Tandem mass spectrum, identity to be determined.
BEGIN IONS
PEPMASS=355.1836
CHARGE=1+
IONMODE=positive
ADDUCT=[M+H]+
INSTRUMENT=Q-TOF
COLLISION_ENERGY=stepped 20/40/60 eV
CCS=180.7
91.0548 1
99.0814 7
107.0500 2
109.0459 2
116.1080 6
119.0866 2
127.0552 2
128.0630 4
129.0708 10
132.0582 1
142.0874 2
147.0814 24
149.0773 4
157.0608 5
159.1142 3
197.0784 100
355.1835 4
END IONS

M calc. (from [M+H]+): 355.1836 - 1.0073 = 354.1763 Da
51 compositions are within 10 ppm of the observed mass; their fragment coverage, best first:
C18H24F2N2O3 +2.3 ppm, 100%
C13H22N8O4 -0.2 ppm, 99%
C15H25F3N2O4 -0.9 ppm, 99%
Highest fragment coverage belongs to C18H24F2N2O3, which deviates by +2.3 ppm and has RDBE 7.
Diagnostic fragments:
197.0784 C11H11F2O+, loss of C7H14N2O2
159.1142 C7H15N2O2+, loss of C11H10F2O
116.1080 C6H14NO+, loss of C12H11F2NO2
99.0814 C6H11O+, loss of C12H14F2N2O2
Assign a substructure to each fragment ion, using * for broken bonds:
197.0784 *C1CCCc2cc(OC(F)F)ccc21
159.1142 *NC(=O)NCC1CCOCC1
116.1080 *NCC1CCOCC1
99.0814 *CC1CCOCC1
Solution: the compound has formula C18H24F2N2O3 and SMILES O=C(NCC1CCOCC1)NC1CCCc2cc(OC(F)F)ccc21.
The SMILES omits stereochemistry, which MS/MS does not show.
